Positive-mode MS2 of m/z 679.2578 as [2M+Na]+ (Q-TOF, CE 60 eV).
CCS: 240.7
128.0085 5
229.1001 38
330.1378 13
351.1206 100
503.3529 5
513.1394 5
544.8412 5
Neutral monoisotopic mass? 328.1336. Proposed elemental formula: C17H17FN4O2. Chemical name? 2-(1H-1,2,3-benzotriazol-1-yl)-N-[(3-fluoro-4-methoxyphenyl)methyl]-N-methylacetamide. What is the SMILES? COc1ccc(CN(C)C(=O)Cn2nnc3ccccc32)cc1F.
